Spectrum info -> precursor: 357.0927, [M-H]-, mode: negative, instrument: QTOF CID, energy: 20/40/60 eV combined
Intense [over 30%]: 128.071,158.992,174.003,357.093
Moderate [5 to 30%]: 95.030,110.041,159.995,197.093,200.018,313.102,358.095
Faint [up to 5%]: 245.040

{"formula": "C15H19FN2O5S", "groups": "carboxylic acid, amide, sulfonamide, benzene ring, aryl fluoride", "smiles": "S(=O)(=O)(NC(C)C(=O)NC1(C(=O)O)CCCC1)c1ccc(F)cc1", "name": "1-[2-(4-fluorobenzenesulfonamido)propanamido]cyclopentane-1-carboxylic acid"}
